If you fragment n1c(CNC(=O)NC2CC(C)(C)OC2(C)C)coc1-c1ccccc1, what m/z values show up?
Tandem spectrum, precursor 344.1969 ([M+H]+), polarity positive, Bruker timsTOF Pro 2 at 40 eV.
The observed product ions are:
158.0607:999, 103.0554:830, 130.0661:500, 109.1020:175, 105.0343:63
201.0666:60, 175.0875:59, 126.1284:57
